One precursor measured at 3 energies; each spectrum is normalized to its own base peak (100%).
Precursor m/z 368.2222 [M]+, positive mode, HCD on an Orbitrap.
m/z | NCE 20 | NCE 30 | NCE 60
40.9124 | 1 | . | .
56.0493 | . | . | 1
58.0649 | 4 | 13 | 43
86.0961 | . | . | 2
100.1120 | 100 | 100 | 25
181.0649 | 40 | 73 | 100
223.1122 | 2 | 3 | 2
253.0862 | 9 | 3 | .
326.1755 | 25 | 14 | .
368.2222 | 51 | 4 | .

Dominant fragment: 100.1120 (C6H14N+) at low energy, 181.0649 (C13H9O+) at high energy.
What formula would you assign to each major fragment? 326.1755 C20H24NO3+, 181.0649 C13H9O+, 100.1120 C6H14N+. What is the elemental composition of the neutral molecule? C23H30NO3+. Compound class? Benzopyrans / 1-benzopyrans. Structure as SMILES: CC(C)[N+](C)(CCOC(=O)C1c2ccccc2Oc2ccccc21)C(C)C. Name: propantheline.
